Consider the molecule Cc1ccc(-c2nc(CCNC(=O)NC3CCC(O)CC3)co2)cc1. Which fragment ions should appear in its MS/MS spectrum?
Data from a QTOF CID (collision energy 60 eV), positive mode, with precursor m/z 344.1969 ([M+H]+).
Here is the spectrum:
**HIGH (above 30% of base peak)** 91.0550	118.0659	119.0501
**MID (5-30%)** 116.0625	117.0704	131.0849	143.0734	158.0970	174.0921
**LOW (below 5%)** 81.0709	115.0549	129.0705	130.0675	144.0808	157.0894
Collision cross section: 188.2
